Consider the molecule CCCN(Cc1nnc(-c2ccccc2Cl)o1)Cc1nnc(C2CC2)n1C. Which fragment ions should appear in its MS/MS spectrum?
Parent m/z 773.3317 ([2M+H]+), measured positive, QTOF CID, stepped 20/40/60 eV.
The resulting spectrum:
136.0873 18 C7H10N3+
193.0168 2 C9H6ClN2O+
207.1612 10 C11H19N4+
264.0906 29 C13H15ClN3O+
316.0968 2 C15H15ClN5O+
387.1699 100 C19H24ClN6O+
CCS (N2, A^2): 267.4
